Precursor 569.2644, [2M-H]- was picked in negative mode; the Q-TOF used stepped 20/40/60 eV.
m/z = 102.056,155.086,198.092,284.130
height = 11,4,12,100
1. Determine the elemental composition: C17H19NO3
2. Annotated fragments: 284.130 C17H18NO3-, 198.092 C13H12NO-, 155.086 C12H11-, 102.056 C4H8NO2-
3. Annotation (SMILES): CC(CNC(=O)CCc1ccc2ccccc2c1)C(=O)O
